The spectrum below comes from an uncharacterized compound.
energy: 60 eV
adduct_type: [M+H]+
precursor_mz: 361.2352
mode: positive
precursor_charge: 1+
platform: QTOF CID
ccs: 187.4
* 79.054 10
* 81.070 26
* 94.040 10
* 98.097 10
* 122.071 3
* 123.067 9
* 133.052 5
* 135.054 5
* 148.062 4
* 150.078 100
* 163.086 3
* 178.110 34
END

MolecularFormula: C18H28N6O2. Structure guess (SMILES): CCn1cnc2c(N(C)C3CCC(NC(=O)CCOC)CC3)ncnc21. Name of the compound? N-{4-[(9-ethyl-9H-purin-6-yl)(methyl)amino]cyclohexyl}-3-methoxypropanamide.
